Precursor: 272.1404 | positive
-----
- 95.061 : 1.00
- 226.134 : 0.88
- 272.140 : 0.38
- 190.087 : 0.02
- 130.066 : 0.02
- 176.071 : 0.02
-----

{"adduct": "[M+H]+", "candidate_formulas": "C15H17N3O2 (+3.9 ppm), C7H22ClN7S (-5.4 ppm), C8H14FN9O (+9.5 ppm); 19 CHNOPSFCl formulas within 10 ppm", "formula": "C15H17N3O2", "precursor_ion": "C15H18N3O2+", "smiles": "Cn1ccc(CN2CCC(C(=O)O)c3ccccc32)n1", "instrument": "Bruker timsTOF Pro 2", "collision_energy": "20 eV"}
